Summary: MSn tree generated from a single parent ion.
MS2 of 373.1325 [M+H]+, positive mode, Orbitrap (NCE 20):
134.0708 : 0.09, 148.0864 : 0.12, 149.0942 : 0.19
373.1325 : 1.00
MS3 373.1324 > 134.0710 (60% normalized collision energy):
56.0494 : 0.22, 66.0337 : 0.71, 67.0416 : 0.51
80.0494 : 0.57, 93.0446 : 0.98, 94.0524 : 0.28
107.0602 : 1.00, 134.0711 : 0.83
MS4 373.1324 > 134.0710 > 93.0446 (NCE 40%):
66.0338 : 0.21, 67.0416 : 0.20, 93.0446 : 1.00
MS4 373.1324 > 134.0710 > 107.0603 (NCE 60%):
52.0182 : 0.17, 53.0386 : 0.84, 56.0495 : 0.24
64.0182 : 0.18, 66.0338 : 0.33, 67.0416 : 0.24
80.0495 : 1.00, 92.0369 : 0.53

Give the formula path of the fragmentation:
C18H21N4O3S+ -(C11H13NO3S)-> C7H8N3+ -(C2H3N)-> C5H5N2+
C18H21N4O3S+ -(C11H13NO3S)-> C7H8N3+ -(CHN)-> C6H7N2+
Q: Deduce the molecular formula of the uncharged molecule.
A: C18H20N4O3S
Q: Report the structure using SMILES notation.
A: Cc1ncc(NS(=O)(=O)c2ccc3c(c2)CCCC(=O)N3)c(C2CC2)n1
